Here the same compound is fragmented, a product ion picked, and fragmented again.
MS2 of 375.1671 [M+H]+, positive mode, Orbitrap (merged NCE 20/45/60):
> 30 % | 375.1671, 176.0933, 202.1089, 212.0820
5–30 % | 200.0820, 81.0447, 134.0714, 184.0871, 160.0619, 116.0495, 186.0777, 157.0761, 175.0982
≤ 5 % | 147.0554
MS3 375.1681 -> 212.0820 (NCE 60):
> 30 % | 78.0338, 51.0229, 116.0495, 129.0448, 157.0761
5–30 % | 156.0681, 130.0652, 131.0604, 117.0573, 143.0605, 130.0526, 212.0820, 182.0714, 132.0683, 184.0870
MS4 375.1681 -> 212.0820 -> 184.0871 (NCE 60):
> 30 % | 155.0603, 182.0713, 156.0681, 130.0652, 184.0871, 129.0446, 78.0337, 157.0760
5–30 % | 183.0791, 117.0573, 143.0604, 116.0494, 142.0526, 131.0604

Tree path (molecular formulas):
C19H19N8O+ -(C7H9N5)-> C12H10N3O+ -(CO)-> C11H10N3+
- Which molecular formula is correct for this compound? C19H18N8O
- Propose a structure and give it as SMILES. Cc1nc2ncnn2c(N2CC(n3nc(-c4ccncc4)ccc3=O)C2)c1C
